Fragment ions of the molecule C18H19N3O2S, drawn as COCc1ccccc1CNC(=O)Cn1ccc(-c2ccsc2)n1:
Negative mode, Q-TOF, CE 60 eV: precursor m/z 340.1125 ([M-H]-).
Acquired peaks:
83.001 (5)
116.050 (7) (C8H6N-)
131.059 (5)
135.001 (100)
148.009 (22) (C7H4N2S-)
149.019 (56) (C7H5N2S-)
161.018 (49) (C8H5N2S-)
183.012 (6)
197.028 (5)
